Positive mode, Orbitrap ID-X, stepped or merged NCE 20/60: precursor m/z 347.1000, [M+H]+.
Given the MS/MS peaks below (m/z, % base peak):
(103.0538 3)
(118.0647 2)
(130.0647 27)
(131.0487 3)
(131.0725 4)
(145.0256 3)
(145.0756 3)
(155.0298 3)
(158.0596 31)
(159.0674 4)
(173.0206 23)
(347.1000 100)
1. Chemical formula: C18H13F3N2O2
2. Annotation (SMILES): O=C(NCc1ccc(-c2ccco2)nc1)c1cccc(C(F)(F)F)c1
